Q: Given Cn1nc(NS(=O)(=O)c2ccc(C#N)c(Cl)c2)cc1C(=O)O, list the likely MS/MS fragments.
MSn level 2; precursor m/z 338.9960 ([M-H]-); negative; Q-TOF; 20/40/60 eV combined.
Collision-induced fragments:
338.9958 48
295.0066 72
239.9642 100
231.0439 61
216.0209 59
215.0129 36
214.9687 14
200.0020 3
176.0023 51
175.0068 3
151.9908 13
151.0068 18
140.0258 20
135.9963 3
116.0142 6
115.0299 6
113.0144 5
89.0147 2
Ion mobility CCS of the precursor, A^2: 171.8
